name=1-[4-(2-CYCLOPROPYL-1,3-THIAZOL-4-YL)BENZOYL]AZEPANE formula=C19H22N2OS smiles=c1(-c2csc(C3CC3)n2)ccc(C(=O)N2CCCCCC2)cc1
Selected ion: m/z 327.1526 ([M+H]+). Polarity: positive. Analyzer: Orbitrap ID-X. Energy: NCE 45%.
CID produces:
intense	228.048
moderate	55.054, 83.085, 98.096, 126.091, 200.053, 327.152
